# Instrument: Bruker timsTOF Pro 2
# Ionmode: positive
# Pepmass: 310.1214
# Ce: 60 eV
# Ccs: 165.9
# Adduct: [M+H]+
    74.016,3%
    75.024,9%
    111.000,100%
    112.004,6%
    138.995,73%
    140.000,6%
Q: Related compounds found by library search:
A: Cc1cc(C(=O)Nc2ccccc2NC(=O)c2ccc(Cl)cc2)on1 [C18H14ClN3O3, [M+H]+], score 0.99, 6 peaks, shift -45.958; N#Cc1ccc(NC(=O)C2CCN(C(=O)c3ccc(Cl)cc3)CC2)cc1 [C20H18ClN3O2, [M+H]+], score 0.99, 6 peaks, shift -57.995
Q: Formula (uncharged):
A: C16H20ClNO3
Q: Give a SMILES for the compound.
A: CCOC(=O)C1(NC(=O)c2ccccc2Cl)CCCCC1
